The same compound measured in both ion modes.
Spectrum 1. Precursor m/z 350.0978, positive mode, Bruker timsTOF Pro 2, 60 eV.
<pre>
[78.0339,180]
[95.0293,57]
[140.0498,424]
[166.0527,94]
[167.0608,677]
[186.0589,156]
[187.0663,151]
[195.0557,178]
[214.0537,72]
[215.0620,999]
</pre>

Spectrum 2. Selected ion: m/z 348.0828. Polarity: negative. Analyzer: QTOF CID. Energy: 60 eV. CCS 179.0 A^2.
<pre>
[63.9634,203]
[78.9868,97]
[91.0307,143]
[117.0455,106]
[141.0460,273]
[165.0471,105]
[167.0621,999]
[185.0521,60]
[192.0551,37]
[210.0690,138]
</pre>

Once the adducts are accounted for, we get 349.0905 from 350.0978 as [M+H]+; 349.0901 from 348.0828 as [M-H]-.
From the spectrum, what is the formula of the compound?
C16H16FN3O3S
Fragment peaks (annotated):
from the [M-H]- precursor, 141.0460 C9H5N2-, 117.0455 C7H5N2-, 91.0307 C5H3N2-, 78.9868 CH3O2S-, 63.9634 O2S-
Structure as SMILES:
O=C(NC1CCS(=O)(=O)C1)c1cccnc1Nc1ccccc1F
Q: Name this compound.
N-(1,1-dioxo-1lambda6-thiolan-3-yl)-2-[(2-fluorophenyl)amino]pyridine-3-carboxamide
